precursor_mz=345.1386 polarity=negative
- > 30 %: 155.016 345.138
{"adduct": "[M-H]-", "formula": "C17H22N4O2S", "instrument": "Orbitrap ID-X", "collision_energy": "NCE 20"}
